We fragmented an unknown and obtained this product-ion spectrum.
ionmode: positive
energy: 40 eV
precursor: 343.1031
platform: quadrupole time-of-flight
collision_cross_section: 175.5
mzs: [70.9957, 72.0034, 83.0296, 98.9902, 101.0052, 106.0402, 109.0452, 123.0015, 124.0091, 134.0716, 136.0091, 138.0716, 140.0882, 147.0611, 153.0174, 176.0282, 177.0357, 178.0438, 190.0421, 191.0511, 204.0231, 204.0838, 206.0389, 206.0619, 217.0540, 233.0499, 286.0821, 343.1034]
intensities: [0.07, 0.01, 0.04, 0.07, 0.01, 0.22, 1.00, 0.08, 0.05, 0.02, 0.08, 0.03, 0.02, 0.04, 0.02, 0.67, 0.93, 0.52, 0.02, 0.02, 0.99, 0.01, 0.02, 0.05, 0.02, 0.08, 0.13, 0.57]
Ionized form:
[M+H]+
Annotated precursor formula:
C17H16FN4OS+
m/z 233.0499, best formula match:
C10H9N4OS+
Motif-indicating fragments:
109.0452 = fluorobenzyl
Formula:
C17H15FN4OS
Which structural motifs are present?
amide; benzene ring; thiazole; pyrimidine; aryl fluoride
Predicted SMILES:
c1ccnc(-c2nc(C)c(C(=O)N(C)Cc3ccccc3F)s2)n1
